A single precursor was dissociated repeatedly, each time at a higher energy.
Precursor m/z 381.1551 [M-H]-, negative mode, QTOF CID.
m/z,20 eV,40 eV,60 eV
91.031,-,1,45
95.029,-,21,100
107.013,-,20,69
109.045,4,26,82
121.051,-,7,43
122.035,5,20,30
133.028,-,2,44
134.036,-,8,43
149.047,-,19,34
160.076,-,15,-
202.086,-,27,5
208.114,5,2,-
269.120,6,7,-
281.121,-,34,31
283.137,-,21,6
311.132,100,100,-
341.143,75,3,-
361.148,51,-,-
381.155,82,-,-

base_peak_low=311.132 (C17H16FN4O-); base_peak_high=95.029 (C6H4F-)
FRAGMENTS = 361.148 C18H19F2N4O2-, 341.143 C18H18FN4O2-, 311.132 C17H16FN4O-, 281.121 C16H14FN4-, 160.076 C10H10NO-, 149.047 C6H5N4O-, 134.036 C6H4N3O-, 122.035 C5H4N3O-
FORMULA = C18H21F3N4O2
SMILES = Cn1ncc(NC(=O)N2CCC(CO)(Cc3ccc(F)cc3)C2)c1C(F)F
